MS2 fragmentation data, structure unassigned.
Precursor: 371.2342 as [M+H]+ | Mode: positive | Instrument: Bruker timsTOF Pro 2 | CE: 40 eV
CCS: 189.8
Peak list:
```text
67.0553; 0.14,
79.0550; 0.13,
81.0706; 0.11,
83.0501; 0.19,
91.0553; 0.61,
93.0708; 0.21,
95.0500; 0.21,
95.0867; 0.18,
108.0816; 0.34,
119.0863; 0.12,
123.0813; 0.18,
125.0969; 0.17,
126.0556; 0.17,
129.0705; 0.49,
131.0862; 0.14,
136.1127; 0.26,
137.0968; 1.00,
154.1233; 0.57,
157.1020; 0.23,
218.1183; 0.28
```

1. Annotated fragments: 218.1183 C13H16NO2+; 157.1020 C12H13+; 154.1233 C9H16NO+; 137.0968 C9H13O+; 136.1127 C9H14N+; 129.0705 C10H9+; 108.0816 C7H10N+; 91.0553 C7H7+
2. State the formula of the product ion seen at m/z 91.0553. C7H7+
3. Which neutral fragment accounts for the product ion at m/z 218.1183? C9H15NO
4. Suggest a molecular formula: C22H30N2O3
5. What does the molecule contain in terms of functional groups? urea; benzene ring
6. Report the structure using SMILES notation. O=C(NCC1(c2ccccc2)CCOCC1)N1CC2(CCCO2)C1C1CC1
